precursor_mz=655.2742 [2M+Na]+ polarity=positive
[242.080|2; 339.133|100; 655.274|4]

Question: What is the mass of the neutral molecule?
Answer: 316.1423
Question: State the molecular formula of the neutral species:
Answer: C17H20N2O4
Question: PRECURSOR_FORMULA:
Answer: C34H40N4NaO8+
Question: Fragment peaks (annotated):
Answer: 339.133 C17H20N2NaO4+
Question: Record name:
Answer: 1-[1-(4-methylphenyl)-2-oxopyrrolidine-3-carbonyl]pyrrolidine-3-carboxylic acid
Question: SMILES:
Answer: Cc1ccc(N2CCC(C(=O)N3CCC(C(=O)O)C3)C2=O)cc1
Question: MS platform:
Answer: Bruker timsTOF Pro 2
Question: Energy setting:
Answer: stepped 20/40/60 eV
Question: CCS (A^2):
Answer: 239.0
